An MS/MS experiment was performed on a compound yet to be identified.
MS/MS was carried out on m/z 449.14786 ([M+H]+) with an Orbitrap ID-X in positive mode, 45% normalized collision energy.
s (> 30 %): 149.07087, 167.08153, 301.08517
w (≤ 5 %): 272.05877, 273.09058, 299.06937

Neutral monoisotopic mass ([M+H]+): 449.14786 - 1.0073 = 448.1406 Da
Accurate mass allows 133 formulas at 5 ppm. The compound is C23H21ClN6O2 (-1.9 ppm, 16 rings plus double bonds).
Consistent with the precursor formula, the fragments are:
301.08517 C15H14ClN4O+, loss of C8H8N2O
272.05877 C14H11ClN3O+, loss of C9H11N3O
149.07087 C8H9N2O+, loss of C15H13ClN4O
With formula C23H21ClN6O2, the structure that explains the spectrum is O=C(c1n[nH]c2c1CCCC2)N1CCc2c(nc3cc(-c4ccccc4Cl)[nH]n3c2=O)C1.
Remember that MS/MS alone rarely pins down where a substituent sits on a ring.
